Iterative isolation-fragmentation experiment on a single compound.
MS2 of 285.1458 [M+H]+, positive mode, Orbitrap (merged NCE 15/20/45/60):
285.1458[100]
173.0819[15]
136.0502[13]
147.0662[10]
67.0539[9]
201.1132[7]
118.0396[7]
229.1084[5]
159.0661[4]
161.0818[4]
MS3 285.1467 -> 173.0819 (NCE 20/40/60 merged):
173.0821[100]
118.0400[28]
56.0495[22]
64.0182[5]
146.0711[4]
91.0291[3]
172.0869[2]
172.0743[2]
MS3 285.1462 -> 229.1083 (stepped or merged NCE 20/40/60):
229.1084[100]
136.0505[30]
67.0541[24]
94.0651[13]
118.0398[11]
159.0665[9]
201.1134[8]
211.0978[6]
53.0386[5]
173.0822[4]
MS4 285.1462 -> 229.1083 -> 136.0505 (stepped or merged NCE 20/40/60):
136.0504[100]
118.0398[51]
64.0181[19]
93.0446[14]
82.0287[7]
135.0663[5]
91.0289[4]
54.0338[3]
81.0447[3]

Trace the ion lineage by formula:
C14H17N6O+ -(C5H8N2O)-> C9H9N4+
C14H17N6O+ -(C2H4N2)-> C12H13N4O+ -(C6H7N)-> C6H6N3O+
- Which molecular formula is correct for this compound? C14H16N6O
- Structural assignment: c1(C)noc(C2CCCN(c3ncnc4[nH]ccc34)C2)n1
